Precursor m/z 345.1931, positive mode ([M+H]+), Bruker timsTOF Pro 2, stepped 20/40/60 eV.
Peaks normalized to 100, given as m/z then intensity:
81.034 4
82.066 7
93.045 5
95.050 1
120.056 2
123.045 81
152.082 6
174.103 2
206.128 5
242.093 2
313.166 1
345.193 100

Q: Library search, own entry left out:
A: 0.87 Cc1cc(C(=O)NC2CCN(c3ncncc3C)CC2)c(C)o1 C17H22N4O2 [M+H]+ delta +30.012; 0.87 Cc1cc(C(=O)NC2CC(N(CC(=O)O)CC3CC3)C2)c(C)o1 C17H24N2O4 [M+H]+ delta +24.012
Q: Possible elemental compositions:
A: C12H30Cl2N6O (0.0 ppm), C17H29ClN2O3 (-2.5 ppm), C18H24N4O3 (+2.9 ppm), C15H25F5N2O (-8.4 ppm), C11H29FN6OS2 (+8.7 ppm); 42 CHNOPSFCl formulas within 10 ppm
Q: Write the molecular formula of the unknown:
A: C18H24N4O3
Q: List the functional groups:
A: amide; methoxy; piperidine; furan; pyrimidine
Q: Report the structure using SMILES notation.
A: COCc1nccc(N2CCC(NC(=O)c3cc(C)oc3C)CC2)n1
